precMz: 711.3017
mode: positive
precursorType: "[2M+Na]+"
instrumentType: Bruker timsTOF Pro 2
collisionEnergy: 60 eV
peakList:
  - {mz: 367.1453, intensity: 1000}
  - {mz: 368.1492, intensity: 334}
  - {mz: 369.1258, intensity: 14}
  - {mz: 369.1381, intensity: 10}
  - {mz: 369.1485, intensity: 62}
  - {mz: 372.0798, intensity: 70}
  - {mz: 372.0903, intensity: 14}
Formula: C19H24N2O2S
Fragments: 367.1453 C19H24N2NaO2S+
Rdbe: 9
